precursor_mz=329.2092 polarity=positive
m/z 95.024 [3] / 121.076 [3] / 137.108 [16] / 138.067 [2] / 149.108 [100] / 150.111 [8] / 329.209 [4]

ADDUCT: [M+H]+
FORMULA: C17H24N6O
RDBE: 9
GROUPS: amide, tertiary amine, piperazine, imidazole, pyrazole
SMILES: Cc1nc2n(c1CN1CCN(C(=O)c3cc[nH]n3)CC1)CCCC2
INSTRUMENT: Bruker timsTOF Pro 2
COLLISION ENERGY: 20/40/60 eV combined
CCS: 185.4
